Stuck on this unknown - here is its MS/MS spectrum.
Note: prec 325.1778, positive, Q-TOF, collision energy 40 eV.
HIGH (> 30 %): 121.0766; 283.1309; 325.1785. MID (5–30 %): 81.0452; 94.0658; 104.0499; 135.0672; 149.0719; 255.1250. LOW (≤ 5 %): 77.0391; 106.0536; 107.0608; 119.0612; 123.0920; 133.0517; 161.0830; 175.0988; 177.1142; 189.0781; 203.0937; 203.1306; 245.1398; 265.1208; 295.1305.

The [M+H]+ assignment implies a neutral mass of 325.1778 - 1.0073 = 324.1705 Da.
Q: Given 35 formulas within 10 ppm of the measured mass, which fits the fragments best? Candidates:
C17H20N6O +2.0 ppm, 99%
C17H28N2S2 +3.5 ppm, 85%
C16H24N2O5 +6.2 ppm, 88%
best_formula=C17H20N6O ppm_error=+2.0 rdbe=11
So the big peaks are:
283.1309 C14H15N6O+, loss of propene (C3H6)
255.1250 C14H15N4O+, loss of C3H6N2
149.0719 C8H9N2O+, loss of C9H12N4
135.0672 C6H7N4+, loss of C11H14N2O
121.0766 C7H9N2+, loss of C10H12N4O
104.0499 C7H6N+, loss of C10H15N5O
94.0658 C6H8N+, loss of C11H13N5O
Parts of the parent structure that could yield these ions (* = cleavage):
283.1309 *n1ncc2cc(NC(=O)C3CCn4cncc4C3)cnc21
255.1250 *CCC(C*)C(=O)Nc1cnc2c(cnn2C(C)C)c1
149.0719 *C(=O)C1CCn2cncc2C1
135.0672 *Nc1cnc2c(cnn2*)c1
Solution: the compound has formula C17H20N6O and SMILES CC(C)n1ncc2cc(NC(=O)C3CCn4cncc4C3)cnc21.
